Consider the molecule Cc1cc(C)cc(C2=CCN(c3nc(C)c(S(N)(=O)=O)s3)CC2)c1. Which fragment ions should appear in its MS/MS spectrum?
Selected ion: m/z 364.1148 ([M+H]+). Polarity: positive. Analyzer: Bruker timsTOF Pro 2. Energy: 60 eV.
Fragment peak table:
	206.006 1000
	125.018 261
	126.025 245
	98.007 206
	99.015 77
	127.033 77
	178.996 73
	84.999 58
	70.996 46
	100.022 41
	161.969 41
	71.991 29
	95.991 22
	86.007 21
	156.094 21
